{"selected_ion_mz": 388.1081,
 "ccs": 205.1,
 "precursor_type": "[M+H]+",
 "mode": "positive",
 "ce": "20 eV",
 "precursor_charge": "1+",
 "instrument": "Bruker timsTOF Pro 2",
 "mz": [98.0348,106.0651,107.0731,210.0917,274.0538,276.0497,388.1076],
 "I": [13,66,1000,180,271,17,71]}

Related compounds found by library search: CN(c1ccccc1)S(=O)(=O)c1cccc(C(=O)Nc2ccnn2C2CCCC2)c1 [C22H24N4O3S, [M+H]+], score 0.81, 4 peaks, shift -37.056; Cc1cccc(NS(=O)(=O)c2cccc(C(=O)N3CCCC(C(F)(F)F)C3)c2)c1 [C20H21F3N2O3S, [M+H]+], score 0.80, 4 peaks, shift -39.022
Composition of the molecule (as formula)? C17H17N5O4S
MS2 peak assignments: 274.0538 C14H12NO3S+, 107.0731 C7H9N+, 106.0651 C7H8N+
functional_groups: amide; aniline nitrogen; sulfonamide; benzene ring
2D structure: Cc1ccc(NS(=O)(=O)c2ccc(C(=O)NCc3n[nH]c(=O)[nH]3)cc2)cc1
